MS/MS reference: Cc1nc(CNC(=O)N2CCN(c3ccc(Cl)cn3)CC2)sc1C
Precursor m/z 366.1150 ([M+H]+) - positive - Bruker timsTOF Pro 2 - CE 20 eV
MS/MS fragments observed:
126.038:19 155.037:2 169.043:100 198.080:55 366.115:7
Ion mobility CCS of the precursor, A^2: 182.9
